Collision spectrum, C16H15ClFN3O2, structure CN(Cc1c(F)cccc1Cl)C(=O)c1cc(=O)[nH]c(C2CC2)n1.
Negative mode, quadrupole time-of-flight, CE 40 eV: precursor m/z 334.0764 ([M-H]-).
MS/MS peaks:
large (over 30%): m/z 134.0481, 135.0563 [C7H7N2O-], 247.0274, 280.0886 [C16H11FN3O-], 296.0593 [C16H11ClN3O-]
medium (5 to 30%): m/z 160.0514 [C8H6N3O-], 174.0664 [C9H8N3O-], 177.0673 [C9H9N2O2-], 190.0054, 190.0621 [C9H8N3O2-], 194.0738, 211.0511, 257.0471, 263.0700 [C15H9N3O2-], 299.0464 [C15H10ClN3O2-], 314.0700 [C16H13ClN3O2-]
